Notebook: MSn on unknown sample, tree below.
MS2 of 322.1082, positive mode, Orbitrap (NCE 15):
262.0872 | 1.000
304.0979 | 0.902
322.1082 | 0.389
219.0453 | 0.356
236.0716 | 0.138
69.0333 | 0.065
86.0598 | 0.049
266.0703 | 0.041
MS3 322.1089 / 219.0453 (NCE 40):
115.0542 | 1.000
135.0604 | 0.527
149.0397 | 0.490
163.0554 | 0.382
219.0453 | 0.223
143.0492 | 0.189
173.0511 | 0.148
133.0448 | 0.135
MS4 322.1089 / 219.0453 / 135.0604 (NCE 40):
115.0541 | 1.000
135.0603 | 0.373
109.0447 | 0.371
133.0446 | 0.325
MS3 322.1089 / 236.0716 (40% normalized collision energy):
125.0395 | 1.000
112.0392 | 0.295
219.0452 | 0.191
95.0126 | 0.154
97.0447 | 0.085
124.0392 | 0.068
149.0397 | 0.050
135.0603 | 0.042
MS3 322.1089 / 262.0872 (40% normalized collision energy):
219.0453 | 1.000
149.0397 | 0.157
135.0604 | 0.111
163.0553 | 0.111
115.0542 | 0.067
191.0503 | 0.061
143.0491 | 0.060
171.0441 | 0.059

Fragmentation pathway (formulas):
C16H17FNO5+, minus C4H9NO2 gives C12H8FO3+
C16H17FNO5+, minus C4H6O2 gives C12H11FNO3+
C16H17FNO5+, minus C2H4O2 gives C14H13FNO3+
ADDUCT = [M+H]+
FORMULA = C16H16FNO5
NAME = 3-({5-[(4-fluorophenoxy)methyl]furan-2-yl}formamido)butanoic acid
SMILES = CC(CC(=O)O)NC(=O)c1ccc(COc2ccc(F)cc2)o1
